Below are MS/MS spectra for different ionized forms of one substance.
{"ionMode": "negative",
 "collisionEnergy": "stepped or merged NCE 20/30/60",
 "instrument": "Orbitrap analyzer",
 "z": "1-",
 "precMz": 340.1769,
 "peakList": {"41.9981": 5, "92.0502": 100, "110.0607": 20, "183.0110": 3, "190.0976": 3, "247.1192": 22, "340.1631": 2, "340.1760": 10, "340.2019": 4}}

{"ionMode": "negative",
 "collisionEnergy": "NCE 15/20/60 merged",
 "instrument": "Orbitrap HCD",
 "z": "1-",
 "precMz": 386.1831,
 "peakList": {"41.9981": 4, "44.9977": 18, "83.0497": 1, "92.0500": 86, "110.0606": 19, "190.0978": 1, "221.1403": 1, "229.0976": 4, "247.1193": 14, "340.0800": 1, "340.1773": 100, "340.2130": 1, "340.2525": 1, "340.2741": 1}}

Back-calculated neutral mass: 341.1842 from 340.1769 as [M-H]-; 341.1849 from 386.1831 as [M+HCOO]-.
Write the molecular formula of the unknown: C18H23N5O2. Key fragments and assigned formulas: from the [M+HCOO]- precursor, 340.1773 C18H22N5O2-, 247.1193 C12H15N4O2-, 229.0976 C13H13N2O2-, 110.0606 C6H8NO-, 92.0500 C6H6N-. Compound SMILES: CN(C(=O)C1CCCN(C(=O)Nc2ccccc2)C1)c1cnn(C)c1.
